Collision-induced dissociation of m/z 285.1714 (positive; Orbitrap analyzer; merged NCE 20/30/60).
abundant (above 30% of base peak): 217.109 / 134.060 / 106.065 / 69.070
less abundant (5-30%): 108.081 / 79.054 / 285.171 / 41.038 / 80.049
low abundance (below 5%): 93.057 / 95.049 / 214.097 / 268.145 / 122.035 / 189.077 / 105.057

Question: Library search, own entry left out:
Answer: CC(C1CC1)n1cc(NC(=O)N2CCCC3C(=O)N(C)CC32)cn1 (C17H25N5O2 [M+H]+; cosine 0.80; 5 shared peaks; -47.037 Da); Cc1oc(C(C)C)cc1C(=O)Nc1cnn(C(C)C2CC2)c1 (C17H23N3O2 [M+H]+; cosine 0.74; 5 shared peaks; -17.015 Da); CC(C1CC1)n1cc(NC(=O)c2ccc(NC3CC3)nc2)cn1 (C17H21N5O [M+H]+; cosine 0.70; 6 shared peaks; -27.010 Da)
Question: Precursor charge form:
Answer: [M+H]+
Question: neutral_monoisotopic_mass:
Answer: 284.1637
Question: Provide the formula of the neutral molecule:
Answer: C16H20N4O
Question: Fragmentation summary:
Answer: 217.109 C11H13N4O+; 134.060 C8H8NO+; 106.065 C7H8N+
Question: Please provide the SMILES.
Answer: CC(C1CC1)n1cc(NC(=O)c2cc[nH]c2C2CC2)cn1
